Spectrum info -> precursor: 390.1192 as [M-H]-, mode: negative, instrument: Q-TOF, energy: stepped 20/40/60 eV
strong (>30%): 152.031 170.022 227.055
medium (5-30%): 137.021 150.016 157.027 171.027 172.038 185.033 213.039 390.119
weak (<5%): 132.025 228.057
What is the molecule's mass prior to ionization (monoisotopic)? 391.1256
Assign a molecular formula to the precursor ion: C18H15F3N5O2-
Deduce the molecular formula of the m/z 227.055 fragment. C9H6F3N4-
Which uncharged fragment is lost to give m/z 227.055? C9H9NO2
What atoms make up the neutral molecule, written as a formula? C18H16F3N5O2
Unsaturation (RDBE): 12
Give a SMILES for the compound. COc1ccccc1CNC(=O)Cn1nnc(-c2cccc(C(F)(F)F)c2)n1
